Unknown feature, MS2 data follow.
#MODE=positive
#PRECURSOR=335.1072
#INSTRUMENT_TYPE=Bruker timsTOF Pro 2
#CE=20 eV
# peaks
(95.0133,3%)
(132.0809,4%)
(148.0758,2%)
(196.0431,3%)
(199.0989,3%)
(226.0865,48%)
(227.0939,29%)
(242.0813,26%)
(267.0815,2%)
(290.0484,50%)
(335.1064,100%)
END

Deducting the [M+H]+ adduct from the precursor gives 335.1072 - 1.0073 = 334.0999 Da.
Formula: C16H18N2O4S, +3.6 ppm, RDBE 9 (one of 89 candidates at 10 ppm).
Formulas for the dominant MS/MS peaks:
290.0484 C14H12NO4S+, loss of dimethylamine or ethylamine (C2H7N)
227.0939 C14H13NO2+, loss of C2H6NO2S
226.0865 C14H12NO2+, loss of C2H7NO2S
132.0809 C9H10N+, loss of C7H9NO4S
95.0133 C5H3O2+, loss of C11H16N2O2S
The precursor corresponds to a C16H18N2O4S species with structure CN(C)S(=O)(=O)c1ccc2c(c1)CCCN2C(=O)c1ccco1.
